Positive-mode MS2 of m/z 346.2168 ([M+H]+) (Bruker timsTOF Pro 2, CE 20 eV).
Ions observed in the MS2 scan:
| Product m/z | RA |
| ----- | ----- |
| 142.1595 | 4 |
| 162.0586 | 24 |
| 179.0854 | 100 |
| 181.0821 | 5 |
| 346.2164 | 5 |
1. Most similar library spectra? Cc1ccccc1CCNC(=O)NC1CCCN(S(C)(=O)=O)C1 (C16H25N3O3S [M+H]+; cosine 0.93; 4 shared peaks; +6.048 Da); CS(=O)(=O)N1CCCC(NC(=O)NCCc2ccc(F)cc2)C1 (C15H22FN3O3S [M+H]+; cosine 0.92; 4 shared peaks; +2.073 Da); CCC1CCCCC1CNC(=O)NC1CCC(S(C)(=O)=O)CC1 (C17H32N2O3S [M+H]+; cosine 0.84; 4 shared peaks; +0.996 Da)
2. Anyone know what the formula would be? C16H31N3O3S
3. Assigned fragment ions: 162.0586 C6H12NO2S+, 142.1595 C9H20N+
4. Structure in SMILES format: N(C(=O)NCC1CCCCC1CC)C1CCCN(S(C)(=O)=O)C1
5. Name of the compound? 3-[(2-ethylcyclohexyl)methyl]-1-(1-methanesulfonylpiperidin-3-yl)urea
